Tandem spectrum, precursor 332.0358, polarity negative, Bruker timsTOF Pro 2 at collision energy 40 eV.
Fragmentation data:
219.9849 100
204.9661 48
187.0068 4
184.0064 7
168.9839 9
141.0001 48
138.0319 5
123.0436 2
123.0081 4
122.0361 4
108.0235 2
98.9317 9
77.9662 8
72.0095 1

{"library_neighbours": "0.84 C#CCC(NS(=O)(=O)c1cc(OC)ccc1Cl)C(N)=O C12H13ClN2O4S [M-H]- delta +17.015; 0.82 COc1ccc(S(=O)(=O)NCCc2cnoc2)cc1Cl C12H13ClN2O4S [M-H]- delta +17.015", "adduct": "[M-H]-", "candidate_formulas": "C22H7NO3 (+1.5 ppm), C14H17ClFNOS2 (+2.0 ppm), C13H16ClNO5S (-2.1 ppm), C17H16ClNS2 (+5.4 ppm), C9H11F4N3O4S (+7.3 ppm); 90 CHNOPSFCl formulas within 10 ppm", "formula": "C13H16ClNO5S", "smiles": "C=C(C)CC(NS(=O)(=O)c1ccc(OC)cc1Cl)C(=O)O"}
